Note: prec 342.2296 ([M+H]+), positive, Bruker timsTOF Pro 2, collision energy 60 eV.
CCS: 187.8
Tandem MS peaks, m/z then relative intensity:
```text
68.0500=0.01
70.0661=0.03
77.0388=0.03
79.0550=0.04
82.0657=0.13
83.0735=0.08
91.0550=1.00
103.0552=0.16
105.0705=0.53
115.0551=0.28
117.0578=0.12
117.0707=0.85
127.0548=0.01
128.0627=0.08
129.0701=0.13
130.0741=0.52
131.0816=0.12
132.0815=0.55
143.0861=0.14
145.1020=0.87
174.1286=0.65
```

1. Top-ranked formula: C19H27N5O
2. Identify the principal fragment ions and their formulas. 145.1020 C11H13+; 117.0707 C9H9+; 91.0550 C7H7+
3. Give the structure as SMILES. n1nc(CN2CCC(C)(c3ccccc3)C2)n(CC2CCOCC2)n1
